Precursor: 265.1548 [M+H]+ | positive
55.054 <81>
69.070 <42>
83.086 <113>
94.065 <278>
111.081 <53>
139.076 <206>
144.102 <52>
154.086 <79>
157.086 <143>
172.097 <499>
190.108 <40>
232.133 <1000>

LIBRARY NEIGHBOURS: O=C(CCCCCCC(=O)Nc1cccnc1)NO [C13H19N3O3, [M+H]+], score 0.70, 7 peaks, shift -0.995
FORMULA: C14H20N2O3
PRECURSOR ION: C14H21N2O3+
NP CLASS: Amino acids and Peptides > Small peptides
GROUPS: amide, benzene ring
SMILES: C(CCCC(=O)Nc1ccccc1)CCC(=O)NO
NAME: Vorinostat
REPORTED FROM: Humicola fuscoatra
INSTRUMENT: Orbitrap ID-X
COLLISION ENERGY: 20% (normalized)
